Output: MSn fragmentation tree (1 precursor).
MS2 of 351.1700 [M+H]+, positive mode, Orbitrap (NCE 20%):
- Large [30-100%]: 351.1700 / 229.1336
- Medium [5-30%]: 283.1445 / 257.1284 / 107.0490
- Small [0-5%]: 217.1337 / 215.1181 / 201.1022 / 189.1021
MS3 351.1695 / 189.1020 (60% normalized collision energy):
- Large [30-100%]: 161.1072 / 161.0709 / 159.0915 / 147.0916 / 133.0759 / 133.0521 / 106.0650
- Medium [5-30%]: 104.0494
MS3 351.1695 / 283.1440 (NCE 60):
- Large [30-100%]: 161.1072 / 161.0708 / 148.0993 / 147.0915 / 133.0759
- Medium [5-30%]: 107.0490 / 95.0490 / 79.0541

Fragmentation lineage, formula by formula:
C21H23N2O3+, minus C10H10O2 gives C11H13N2O+
C21H23N2O3+, minus C4H4O gives C17H19N2O2+
Q: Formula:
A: C21H22N2O3
Q: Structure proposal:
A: O=C(COc1ccccc1)Nc1ccc2c(c1)N(C(=O)C1CC1)CCC2
